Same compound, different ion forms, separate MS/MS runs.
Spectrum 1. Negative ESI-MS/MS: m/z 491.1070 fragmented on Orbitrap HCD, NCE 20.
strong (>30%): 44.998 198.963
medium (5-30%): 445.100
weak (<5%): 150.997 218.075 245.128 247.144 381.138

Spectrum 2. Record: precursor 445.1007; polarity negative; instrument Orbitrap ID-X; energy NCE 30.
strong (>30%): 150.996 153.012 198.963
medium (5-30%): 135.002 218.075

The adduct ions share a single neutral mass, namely 446.1088 from 491.1070 as [M+HCOO]-, 446.1080 from 445.1007 as [M-H]-.
Q: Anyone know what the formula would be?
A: C20H22N4O4S2
Q: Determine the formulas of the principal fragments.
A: from the [M-H]- precursor, 198.963 C6H3N2O2S2-, 153.012 C6H5N2OS-, 150.996 C6H3N2OS-, 135.002 C6H3N2S-
Q: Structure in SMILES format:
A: COc1cccc(CNC(=O)C2CCCN(S(=O)(=O)c3cccc4nsnc34)C2)c1
